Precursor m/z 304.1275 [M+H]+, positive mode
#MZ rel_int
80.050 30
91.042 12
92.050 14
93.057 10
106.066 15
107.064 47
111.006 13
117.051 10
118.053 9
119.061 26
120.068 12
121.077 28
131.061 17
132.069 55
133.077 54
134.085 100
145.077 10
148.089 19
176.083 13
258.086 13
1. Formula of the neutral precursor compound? C13H16F3N3O2
2. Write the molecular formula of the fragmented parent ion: C13H17F3N3O2+
3. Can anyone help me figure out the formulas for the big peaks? 258.086 C11H11F3N3O+; 111.006 C3H2F3O+; 91.042 C6H5N+
4. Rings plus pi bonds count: 6
5. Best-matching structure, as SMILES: O=C(CC(F)(F)F)NCc1ccnc(N2CCOCC2)c1
6. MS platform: Bruker timsTOF Pro 2
7. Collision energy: 60 eV
8. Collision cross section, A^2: 165.2
